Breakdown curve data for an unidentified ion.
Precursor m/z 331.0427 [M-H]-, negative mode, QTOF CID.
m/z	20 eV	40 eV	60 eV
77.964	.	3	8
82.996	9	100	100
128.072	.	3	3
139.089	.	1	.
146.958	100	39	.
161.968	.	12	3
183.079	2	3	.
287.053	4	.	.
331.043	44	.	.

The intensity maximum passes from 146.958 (C4H3O2S2-) at low energy to 82.996 (C4H3S-) at high energy.
{"fragments": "161.968 C4H4NO2S2-, 146.958 C4H3O2S2-, 82.996 C4H3S-", "formula": "C12H16N2O5S2", "smiles": "O=C(O)C1CCN(C(=O)CNS(=O)(=O)c2cccs2)CC1"}
